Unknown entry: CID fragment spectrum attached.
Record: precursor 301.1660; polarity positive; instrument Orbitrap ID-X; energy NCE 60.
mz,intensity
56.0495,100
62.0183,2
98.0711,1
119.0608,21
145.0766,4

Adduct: [M+H]+
Neutral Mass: 300.1586
Precursor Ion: C16H21N4O2+
Fragments: 145.0766 C9H9N2+; 119.0608 C7H7N2+; 56.0495 C3H6N+
Formula: C16H20N4O2
Rdbe: 9
Groups: urea, benzene ring, imidazole
Smiles: O=C(NC1CCOCC1)N1CC(n2cnc3ccccc32)C1
